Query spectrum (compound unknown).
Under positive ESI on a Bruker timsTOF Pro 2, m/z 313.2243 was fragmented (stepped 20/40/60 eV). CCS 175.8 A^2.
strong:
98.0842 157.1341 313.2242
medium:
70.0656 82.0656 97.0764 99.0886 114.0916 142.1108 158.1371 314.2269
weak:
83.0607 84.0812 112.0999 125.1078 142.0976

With [M+H]+ as the ion type, we get M = 313.2243 - 1.0073 = 312.2170.
Formula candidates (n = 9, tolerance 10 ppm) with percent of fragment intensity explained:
C15H28N4O3 +2.8 ppm, 86%
C13H25FN8 -5.1 ppm, 45%
C15H28F4N2 -5.9 ppm, 33%
C9H29N8O2P +6.1 ppm, 74%
C10H26F2N8O -8.8 ppm, 74%
Preferred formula C15H28N4O3 -- +2.8 ppm, RDBE 4, strongest fragment support.
Key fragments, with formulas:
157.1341 C8H17N2O+, loss of C7H12N2O2
142.1108 C7H14N2O+, loss of C8H15N2O2
114.0916 C6H12NO+, loss of C9H17N3O2
98.0842 C5H10N2+, loss of C10H19N2O3
97.0764 C5H9N2+, loss of C10H20N2O3
Bond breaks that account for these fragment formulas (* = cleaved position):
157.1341 *CN1CCN(CCOC)CC1
142.1108 *N1CCN(CCOC)CC1
114.0916 *C1CCCCNC1=O
These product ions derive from N1(CCOC)CCN(CC(=O)NC2CCCCNC2=O)CC1, molecular formula C15H28N4O3.
Mirror-image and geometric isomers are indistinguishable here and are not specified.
